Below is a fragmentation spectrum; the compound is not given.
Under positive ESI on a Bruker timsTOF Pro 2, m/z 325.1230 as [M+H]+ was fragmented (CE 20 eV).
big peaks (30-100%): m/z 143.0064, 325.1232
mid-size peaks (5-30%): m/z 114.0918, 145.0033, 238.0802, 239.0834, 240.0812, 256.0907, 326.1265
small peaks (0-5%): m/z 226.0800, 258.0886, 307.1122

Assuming [M+H]+, subtracting the adduct gives 325.1230 - 1.0073 = 324.1157 Da for the neutral.
formula_candidates=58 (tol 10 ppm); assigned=C15H18ClFN4O; error=+1.3 ppm; rdbe=8
Proposed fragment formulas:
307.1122 C15H17ClFN4+, loss of water (H2O)
256.0907 C13H16ClFNO+, loss of C2H3N3
238.0802 C13H14ClFN+, loss of C2H5N3O
226.0800 C12H14ClFN+, loss of C3H5N3O
143.0064 C7H5ClF+, loss of C8H14N4O
114.0918 C6H12NO+, loss of C9H7ClFN3
Observed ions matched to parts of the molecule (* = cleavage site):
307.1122 *C1(Cn2ccnn2)CCCN(Cc2ccc(Cl)c(F)c2)C1
256.0907 *CC1(O)CCCN(Cc2ccc(Cl)c(F)c2)C1
238.0802 *CC1(*)CCCN(Cc2ccc(Cl)c(F)c2)C1
226.0800 *C1(*)CCCN(Cc2ccc(Cl)c(F)c2)C1
Compound: OC1(Cn2ccnn2)CCCN(Cc2ccc(Cl)c(F)c2)C1; Formula: C15H18ClFN4O
